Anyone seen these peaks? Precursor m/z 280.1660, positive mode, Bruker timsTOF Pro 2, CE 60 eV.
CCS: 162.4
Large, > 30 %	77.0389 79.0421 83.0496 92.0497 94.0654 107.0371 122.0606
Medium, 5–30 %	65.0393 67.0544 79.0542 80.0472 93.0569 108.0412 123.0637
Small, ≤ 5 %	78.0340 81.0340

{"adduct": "[M+H]+", "formula": "C14H21N3O3", "groups": "methoxy, urea, pyridine", "smiles": "COc1cccc(CNC(=O)N(C)CC2CCOC2)n1", "name": "1-[(6-methoxypyridin-2-yl)methyl]-3-methyl-3-[(oxolan-3-yl)methyl]urea"}
